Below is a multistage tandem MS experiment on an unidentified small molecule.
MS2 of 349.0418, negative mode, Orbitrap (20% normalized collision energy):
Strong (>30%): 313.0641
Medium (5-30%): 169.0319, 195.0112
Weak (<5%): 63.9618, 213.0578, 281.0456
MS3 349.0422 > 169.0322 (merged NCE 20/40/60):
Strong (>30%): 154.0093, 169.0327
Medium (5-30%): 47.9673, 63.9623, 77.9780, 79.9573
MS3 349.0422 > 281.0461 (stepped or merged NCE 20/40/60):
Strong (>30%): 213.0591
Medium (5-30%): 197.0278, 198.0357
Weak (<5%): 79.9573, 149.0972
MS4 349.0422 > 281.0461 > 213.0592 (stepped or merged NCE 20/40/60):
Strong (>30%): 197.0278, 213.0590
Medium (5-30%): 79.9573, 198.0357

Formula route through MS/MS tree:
C16H14ClN2O3S- -(C8H5ClN2O)-> C8H9O2S-
1. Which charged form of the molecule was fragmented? [M+Cl]-
2. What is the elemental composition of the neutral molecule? C16H14N2O3S
3. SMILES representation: N#Cc1ccc(NC(=O)CS(=O)(=O)Cc2ccccc2)cc1
4. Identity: 2-(benzylsulfonyl)-N-(4-cyanophenyl)acetamide
